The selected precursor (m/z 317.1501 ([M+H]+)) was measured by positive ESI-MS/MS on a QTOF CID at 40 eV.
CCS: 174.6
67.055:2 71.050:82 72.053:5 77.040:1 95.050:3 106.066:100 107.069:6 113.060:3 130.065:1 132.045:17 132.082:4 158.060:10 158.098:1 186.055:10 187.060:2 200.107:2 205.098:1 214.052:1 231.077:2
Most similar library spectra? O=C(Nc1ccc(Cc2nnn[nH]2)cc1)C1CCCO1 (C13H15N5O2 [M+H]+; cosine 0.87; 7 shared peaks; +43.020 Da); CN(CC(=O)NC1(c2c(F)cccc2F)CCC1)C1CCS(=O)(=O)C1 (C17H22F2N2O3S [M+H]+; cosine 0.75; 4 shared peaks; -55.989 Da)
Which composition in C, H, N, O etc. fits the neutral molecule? C17H20N2O4
Label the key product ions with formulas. 186.055 C11H8NO2+; 158.060 C10H8NO+; 132.045 C8H6NO+; 106.066 C7H8N+; 71.050 C4H7O+
Compound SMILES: O=C1CC(Cc2ccc(NC(=O)CC3CCCO3)cc2)C(=O)N1
